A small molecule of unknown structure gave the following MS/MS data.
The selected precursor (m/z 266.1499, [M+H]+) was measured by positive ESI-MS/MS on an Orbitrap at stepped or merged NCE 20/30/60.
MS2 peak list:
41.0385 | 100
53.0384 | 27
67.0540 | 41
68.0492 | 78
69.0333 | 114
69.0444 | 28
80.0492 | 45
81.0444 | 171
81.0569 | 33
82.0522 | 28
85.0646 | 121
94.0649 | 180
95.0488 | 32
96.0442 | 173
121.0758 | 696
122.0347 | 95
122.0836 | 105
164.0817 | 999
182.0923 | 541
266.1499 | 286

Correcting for [M+H]+, the parent compound comes out at 266.1499 - 1.0073 = 265.1426 Da.
Formula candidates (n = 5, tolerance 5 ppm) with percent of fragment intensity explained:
C13H19N3O3 -0.1 ppm, 100%
C8H20ClN7O +3.2 ppm, 31%
C7H20N7O2P +3.8 ppm, 78%
Preferred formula C13H19N3O3 -- -0.1 ppm, RDBE 6, strongest fragment support.
Product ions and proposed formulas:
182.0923 C8H12N3O2+, loss of C5H8O
164.0817 C8H10N3O+, loss of C5H10O2
121.0758 C7H9N2+, loss of C6H11NO3
96.0442 C5H6NO+, loss of C8H14N2O2
94.0649 C6H8N+, loss of C7H12N2O3
85.0646 C5H9O+, loss of C8H11N3O2
81.0444 C4H5N2+, loss of C9H15NO3
Substructures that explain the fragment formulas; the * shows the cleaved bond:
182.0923 *ONC(=O)C1CCCn2nccc21
164.0817 *NC(=O)C1CCCn2nccc21
121.0758 *C1CCCn2nccc21
85.0646 *C1CCCCO1
Correct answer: O=C(NOC1CCCCO1)C1CCCn2nccc21 with formula C13H19N3O3
